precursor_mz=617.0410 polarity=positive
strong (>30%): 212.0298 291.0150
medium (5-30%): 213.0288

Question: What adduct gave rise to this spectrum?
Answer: [2M+H]+
Question: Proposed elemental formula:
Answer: C14H12O4S2
Question: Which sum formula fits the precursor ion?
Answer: C28H25O8S4+
Question: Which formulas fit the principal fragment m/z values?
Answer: 291.0150 C14H11O3S2+, 212.0298 C13H8OS+
Question: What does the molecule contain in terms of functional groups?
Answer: carboxylic acid; sulfone; benzene ring
Question: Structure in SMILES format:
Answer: CS(=O)(=O)c1ccc(Sc2ccccc2C(=O)O)cc1
Question: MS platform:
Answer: Bruker timsTOF Pro 2
Question: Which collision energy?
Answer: 40 eV
Question: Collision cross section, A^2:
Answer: 217.0
